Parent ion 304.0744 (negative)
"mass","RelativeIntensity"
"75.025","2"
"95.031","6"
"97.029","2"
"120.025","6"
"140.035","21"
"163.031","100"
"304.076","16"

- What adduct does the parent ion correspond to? [M-H]-
- From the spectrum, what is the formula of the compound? C14H12FN3O4
- Functional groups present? carboxylic acid; amide; benzene ring; aryl fluoride
- Annotated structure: O=C(NC1CC(C(=O)O)C1)c1noc(-c2cccc(F)c2)n1
- Which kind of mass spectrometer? Bruker timsTOF Pro 2
- Energy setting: 20/40/60 eV combined
- CCS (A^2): 185.6
